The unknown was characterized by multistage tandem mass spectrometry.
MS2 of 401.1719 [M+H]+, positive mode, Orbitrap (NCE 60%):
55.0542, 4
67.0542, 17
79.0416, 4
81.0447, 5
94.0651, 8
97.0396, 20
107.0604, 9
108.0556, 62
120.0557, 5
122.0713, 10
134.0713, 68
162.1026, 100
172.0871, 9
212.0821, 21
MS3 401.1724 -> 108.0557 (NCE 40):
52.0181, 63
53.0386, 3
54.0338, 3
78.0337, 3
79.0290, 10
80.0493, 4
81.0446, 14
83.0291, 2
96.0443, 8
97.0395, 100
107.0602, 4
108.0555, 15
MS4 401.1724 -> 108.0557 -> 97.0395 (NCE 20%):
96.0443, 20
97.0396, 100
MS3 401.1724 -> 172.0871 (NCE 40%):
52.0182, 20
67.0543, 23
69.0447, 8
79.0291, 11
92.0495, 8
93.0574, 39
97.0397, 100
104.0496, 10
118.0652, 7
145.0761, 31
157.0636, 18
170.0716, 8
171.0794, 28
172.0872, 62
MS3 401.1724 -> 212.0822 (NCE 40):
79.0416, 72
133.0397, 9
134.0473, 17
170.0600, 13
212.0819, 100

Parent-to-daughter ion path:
C22H21N6O2+ -(C17H15N3O2)-> C5H6N3+
C22H21N6O2+ -(C10H11N3O)-> C12H10N3O+
From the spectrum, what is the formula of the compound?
C22H20N6O2
Write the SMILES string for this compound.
c1cncc(Oc2ccc(-c3noc(C4CCCN(c5cnccn5)C4)n3)cc2)c1
